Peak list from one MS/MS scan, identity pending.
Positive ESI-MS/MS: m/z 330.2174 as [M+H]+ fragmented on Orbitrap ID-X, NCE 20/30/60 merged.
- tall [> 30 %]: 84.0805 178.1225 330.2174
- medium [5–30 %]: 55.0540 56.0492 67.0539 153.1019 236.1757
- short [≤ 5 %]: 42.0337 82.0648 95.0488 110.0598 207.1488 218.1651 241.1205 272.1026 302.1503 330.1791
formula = C19H27N3O2
smiles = CC(C)(C)c1ccc(OCC2CCN(C(=O)C3CC=CC3)C2)nn1
